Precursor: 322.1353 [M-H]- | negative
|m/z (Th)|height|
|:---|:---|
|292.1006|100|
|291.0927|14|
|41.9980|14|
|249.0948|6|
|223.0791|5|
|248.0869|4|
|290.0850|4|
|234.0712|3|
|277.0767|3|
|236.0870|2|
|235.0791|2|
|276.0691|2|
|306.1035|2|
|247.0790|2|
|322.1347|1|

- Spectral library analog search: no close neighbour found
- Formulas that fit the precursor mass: C19H18FN3O (-2.5 ppm), C13H26ClN3O2S (-2.6 ppm), C8H20F3N5O5 (+2.9 ppm), C13H23ClFN3O3 (+4.3 ppm); 19 CHNOPSFCl formulas within 5 ppm
- What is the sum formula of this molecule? C19H18FN3O
- To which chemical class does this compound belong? Indoles
- Proposed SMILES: CNCc1ccc(-c2[nH]c3cc(F)cc4c3c2CCNC4=O)cc1
- Name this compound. Rucaparib
- Instrument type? Orbitrap ID-X
- Collision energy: NCE 60%
